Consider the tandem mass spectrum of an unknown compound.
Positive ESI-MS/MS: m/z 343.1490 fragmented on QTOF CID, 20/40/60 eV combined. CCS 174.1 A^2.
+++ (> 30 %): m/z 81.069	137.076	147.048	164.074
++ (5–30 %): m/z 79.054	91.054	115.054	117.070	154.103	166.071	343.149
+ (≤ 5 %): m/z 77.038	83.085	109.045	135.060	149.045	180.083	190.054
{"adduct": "[M+H]+", "neutral_mass": "342.1413", "precursor_ion": "C16H24FN2O3S+", "fragments": "164.074 C6H14NO2S+, 147.048 C6H11O2S+, 81.069 C6H9+", "diagnostic_ions": "91.054 = benzyl/tropylium", "formula": "C16H23FN2O3S", "rdbe": "6", "groups": "urea; benzene ring; aryl fluoride", "smiles": "Cc1cc(F)ccc1CCNC(=O)NCC1CCS(=O)(=O)CC1"}
